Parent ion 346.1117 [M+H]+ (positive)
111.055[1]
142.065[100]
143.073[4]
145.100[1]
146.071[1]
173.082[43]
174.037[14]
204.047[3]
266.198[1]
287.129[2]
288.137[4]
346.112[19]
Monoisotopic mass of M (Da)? 345.1048
Possible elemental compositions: C12H25Cl2N3O2S (-0.1 ppm), C19H15N5S (-1.1 ppm), C11H14ClF2N9 (+4.5 ppm), C10H15F4N5O4 (-4.6 ppm); 37 CHNOPSFCl formulas within 5 ppm
Deduce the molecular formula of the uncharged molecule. C19H15N5S
Elemental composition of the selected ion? C19H16N5S+
Write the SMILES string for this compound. c1cccc2c1n(C)c1nnc(SCc3cnc4ccccc4c3)n21
Instrument: Orbitrap ID-X
CE: NCE 20
